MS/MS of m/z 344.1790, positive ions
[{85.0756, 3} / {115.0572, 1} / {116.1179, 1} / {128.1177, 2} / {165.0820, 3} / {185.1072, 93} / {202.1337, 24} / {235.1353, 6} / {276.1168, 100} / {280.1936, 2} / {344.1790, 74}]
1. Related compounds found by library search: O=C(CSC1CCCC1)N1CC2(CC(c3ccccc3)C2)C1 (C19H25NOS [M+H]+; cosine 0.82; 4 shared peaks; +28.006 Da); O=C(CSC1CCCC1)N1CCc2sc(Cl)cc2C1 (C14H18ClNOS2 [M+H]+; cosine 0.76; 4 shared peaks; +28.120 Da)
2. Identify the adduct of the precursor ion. [M+H]+
3. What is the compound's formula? C19H25N3OS
4. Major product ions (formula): 276.1168 C14H18N3OS+, 202.1337 C12H16N3+, 185.1072 C12H13N2+
5. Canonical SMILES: Cn1cc(-c2ccc(CCNC(=O)CSC3CCCC3)cc2)cn1
6. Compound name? 2-(cyclopentylsulfanyl)-N-{2-[4-(1-methyl-1H-pyrazol-4-yl)phenyl]ethyl}acetamide
7. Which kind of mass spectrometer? Orbitrap ID-X
8. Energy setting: NCE 20
